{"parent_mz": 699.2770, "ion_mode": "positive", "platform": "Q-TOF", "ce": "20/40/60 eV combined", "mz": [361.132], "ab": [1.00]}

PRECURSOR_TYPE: [2M+Na]+
Molecular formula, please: C20H19FN2O2
